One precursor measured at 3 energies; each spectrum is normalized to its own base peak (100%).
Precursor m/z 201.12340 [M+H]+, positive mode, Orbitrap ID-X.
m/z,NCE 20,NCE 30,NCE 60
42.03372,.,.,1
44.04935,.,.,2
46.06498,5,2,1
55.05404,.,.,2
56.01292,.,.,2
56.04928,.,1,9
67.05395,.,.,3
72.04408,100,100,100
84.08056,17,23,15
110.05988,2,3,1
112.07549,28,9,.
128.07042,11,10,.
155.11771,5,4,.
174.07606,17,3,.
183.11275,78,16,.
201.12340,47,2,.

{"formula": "C9H16N2O3", "smiles": "CN(C)C(=O)N1CCCC(C(=O)O)C1", "name": "1-(dimethylcarbamoyl)piperidine-3-carboxylic acid"}
